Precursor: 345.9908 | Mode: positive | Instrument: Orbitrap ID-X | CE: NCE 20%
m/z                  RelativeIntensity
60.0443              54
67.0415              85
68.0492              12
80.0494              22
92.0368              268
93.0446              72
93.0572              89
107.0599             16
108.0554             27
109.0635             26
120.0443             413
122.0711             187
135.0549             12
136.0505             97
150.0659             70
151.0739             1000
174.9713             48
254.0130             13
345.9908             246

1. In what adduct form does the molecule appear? [M+H]+
2. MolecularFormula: C13H10Cl3N3O2
3. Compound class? Benzenoids > Phenol ethers
4. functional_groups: amide; benzene ring; aryl chloride
5. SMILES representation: O(CC(=O)NN=Cc1ccc[nH]1)c1c(Cl)cc(Cl)cc1Cl
